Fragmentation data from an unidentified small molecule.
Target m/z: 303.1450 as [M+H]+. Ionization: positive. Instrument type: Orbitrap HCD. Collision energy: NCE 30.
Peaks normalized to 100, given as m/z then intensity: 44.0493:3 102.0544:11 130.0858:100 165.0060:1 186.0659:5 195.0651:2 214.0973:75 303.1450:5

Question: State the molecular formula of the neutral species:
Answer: C15H18N4O3
Question: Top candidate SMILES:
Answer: COCC(=O)NCCCn1nc(-c2cccnc2)ccc1=O
